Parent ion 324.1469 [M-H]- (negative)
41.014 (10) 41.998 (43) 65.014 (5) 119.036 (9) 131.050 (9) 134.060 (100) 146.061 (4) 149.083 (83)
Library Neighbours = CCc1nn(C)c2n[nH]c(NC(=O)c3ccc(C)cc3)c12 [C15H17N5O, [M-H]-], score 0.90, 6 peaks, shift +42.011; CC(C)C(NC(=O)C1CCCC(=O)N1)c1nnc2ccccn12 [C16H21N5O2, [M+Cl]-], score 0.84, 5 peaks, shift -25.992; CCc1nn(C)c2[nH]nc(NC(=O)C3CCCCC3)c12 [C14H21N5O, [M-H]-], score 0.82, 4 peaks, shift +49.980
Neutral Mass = 325.1539
Candidate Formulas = C17H19N5O2 (+0.9 ppm), C14H28FNO2S2 (-1.1 ppm), C16H24ClN3O2 (-4.7 ppm); 15 CHNOPSFCl formulas within 5 ppm
Formula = C17H19N5O2
Fragments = 149.083 C7H9N4-; 134.060 C6H6N4-; 131.050 C9H7O-; 119.036 C5H3N4-; 41.998 CNO-
Smiles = CCc1nn(C)c2n[nH]c(NC(=O)C3CCc4cccc(O)c43)c12
Instrument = Orbitrap ID-X
Collision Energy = NCE 60%
